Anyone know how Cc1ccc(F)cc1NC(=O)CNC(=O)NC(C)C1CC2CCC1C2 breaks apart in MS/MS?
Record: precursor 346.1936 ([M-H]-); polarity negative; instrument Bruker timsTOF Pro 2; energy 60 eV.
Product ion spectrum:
INTENSE [above 30% of base peak]: 124.0572 [C7H7FN-] | MODERATE [5-30%]: 134.0412 [C8H5FN-],147.0490 [C9H6FN-],163.0679 [C9H8FN2-],181.0788 [C9H10FN2O-]
Ion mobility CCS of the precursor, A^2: 185.2
